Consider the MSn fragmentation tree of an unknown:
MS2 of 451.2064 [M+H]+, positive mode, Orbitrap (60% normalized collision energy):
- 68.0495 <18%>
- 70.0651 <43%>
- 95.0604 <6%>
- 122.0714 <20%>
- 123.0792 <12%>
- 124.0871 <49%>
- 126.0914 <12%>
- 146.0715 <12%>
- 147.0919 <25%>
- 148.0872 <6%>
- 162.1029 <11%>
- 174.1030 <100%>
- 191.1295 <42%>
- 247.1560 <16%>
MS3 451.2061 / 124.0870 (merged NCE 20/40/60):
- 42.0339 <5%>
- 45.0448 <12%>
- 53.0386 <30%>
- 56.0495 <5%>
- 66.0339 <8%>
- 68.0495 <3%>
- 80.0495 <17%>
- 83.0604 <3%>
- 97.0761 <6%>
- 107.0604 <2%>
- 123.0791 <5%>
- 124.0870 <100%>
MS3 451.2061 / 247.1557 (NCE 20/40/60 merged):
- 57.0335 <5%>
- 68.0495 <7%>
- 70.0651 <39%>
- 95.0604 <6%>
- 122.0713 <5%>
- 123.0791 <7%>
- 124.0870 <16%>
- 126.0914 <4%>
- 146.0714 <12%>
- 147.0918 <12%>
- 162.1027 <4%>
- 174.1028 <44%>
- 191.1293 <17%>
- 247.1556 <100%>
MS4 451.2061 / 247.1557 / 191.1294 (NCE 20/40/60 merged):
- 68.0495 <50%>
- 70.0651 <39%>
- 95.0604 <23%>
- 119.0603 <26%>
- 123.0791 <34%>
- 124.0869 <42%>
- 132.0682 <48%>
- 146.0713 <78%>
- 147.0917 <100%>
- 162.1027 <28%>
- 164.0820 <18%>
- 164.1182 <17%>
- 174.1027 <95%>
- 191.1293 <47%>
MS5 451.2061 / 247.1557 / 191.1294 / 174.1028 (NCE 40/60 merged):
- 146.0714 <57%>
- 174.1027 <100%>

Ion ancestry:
C21H26F3N6O2+, minus C8H7F3N2O gives C13H19N4O+, minus C3H4O gives C10H15N4+, minus H3N gives C10H12N3+
FORMULA: C21H25F3N6O2
CLASS: Organoheterocyclic compounds / Pyridopyrimidines
SMILES: CCC(=O)N1CCC(Nc2ncnc3c2CN(c2cnc(OC)c(C(F)(F)F)c2)CC3)C1
NAME: Leniolisib
